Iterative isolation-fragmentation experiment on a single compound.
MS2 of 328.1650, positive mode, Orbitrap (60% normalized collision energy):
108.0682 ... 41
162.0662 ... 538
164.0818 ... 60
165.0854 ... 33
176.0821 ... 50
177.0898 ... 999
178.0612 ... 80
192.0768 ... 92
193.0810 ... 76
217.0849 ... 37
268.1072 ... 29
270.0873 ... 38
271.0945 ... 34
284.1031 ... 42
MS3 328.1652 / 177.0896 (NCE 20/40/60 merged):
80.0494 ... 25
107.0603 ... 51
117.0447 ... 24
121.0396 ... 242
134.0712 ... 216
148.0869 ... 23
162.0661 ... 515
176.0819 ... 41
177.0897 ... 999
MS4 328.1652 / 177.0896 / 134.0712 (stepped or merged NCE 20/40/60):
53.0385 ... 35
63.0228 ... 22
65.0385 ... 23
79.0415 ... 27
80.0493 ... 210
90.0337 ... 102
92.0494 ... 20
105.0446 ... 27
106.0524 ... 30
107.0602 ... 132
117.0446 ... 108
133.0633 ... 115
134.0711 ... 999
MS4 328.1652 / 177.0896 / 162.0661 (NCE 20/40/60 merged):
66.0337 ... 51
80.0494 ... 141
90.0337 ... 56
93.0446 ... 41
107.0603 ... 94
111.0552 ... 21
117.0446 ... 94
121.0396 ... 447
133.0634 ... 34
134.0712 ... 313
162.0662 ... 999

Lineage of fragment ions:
C18H22N3O3+, minus C9H11O2 gives C9H11N3O+, minus C2H3O gives C7H8N3+
C18H22N3O3+, minus C9H11O2 gives C9H11N3O+, minus CH3 gives C8H8N3O+
Question: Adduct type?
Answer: [M+H]+
Question: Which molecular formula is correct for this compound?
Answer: C18H21N3O3
Question: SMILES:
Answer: Cn1c(=O)n(C)c2cc(N)c(Oc3cccc(OCCC)c3)cc21
